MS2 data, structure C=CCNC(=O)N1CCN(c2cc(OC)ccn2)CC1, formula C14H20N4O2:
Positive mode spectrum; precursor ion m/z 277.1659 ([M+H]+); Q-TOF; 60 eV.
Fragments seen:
major (>30%): m/z 108.0452 / 108.0690 / 151.0876
moderate (5-30%): m/z 78.0346 / 80.0503 / 93.0217 / 107.0611 / 119.0611 / 125.0718 / 133.0767 / 134.0503 / 135.0561 / 136.0658 / 137.0716 / 149.0715 / 163.0872
CCS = 160.2
